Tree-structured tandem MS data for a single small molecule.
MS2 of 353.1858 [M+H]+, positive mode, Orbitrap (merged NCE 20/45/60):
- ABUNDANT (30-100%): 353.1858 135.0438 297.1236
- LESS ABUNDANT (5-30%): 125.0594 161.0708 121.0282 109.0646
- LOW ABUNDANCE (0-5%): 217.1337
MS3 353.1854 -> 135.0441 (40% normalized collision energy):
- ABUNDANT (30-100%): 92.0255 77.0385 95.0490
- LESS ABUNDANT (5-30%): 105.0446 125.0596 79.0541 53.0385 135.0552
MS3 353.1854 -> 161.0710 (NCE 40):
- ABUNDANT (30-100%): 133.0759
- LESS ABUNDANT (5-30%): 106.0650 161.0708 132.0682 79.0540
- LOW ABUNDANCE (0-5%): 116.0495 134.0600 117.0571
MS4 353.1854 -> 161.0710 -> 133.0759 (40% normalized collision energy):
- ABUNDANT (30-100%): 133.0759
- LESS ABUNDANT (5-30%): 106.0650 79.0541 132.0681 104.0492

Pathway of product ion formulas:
C21H25N2O3+ -(C13H18N2O)-> C8H7O2+
C21H25N2O3+ -(C12H16O2)-> C9H9N2O+ -(CO)-> C8H9N2+
Composition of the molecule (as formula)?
C21H24N2O3
Candidate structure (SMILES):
c1ccc(C(=O)Nc2ccc3c(c2)CCC(=O)N3CC(C)C)cc1OC
